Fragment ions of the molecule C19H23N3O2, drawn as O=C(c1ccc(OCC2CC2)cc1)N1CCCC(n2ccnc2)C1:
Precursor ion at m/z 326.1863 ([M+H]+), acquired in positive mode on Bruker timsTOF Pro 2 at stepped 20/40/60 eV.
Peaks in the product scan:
- BIG PEAKS, over 30%: 121.029,175.076,326.187
- MID-SIZE PEAKS, 5 to 30%: 93.034,258.150
